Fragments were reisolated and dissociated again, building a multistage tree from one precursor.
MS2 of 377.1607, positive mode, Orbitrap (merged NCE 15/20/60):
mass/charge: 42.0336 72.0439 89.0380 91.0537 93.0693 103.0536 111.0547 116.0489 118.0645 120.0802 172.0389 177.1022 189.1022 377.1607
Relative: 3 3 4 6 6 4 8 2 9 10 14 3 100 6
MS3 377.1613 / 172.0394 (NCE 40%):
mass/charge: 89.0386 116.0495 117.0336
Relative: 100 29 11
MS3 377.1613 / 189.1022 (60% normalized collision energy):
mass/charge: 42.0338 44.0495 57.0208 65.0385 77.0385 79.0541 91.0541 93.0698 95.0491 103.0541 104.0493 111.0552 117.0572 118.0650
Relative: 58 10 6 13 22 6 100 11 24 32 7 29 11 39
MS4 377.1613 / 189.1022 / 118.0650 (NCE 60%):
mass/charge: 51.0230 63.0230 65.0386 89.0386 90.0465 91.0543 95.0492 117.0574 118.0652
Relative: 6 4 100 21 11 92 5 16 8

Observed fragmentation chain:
C21H21N4O3+, minus C11H15N3O gives C10H6NO2+
C21H21N4O3+, minus C10H8N2O2 gives C11H13N2O+, minus C3H5NO gives C8H8N+
Give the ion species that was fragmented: [M+H-H2O]+. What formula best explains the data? C21H22N4O4. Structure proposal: O=C(c1ccc(-c2cnco2)cc1)N1CCC2(CC1)CC(O)c1nn(C)cc1O2.
